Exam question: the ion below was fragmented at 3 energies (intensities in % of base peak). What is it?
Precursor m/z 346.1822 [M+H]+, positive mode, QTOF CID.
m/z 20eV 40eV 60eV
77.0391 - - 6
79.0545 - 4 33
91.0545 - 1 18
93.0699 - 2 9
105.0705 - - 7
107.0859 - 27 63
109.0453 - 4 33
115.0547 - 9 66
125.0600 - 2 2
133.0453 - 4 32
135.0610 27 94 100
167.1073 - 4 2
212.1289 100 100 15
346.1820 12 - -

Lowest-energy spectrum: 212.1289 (C11H18NO3+) on top. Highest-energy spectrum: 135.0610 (C9H8F+) on top.
Major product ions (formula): 212.1289 C11H18NO3+, 135.0610 C9H8F+, 133.0453 C9H6F+, 115.0547 C9H7+, 109.0453 C7H6F+, 107.0859 C8H11+, 91.0545 C7H7+, 79.0545 C6H7+
Elemental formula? C20H24FNO3
Report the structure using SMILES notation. COC(=O)C12CCC(C(=O)NC3CCc4ccc(F)cc43)(CC1)CC2
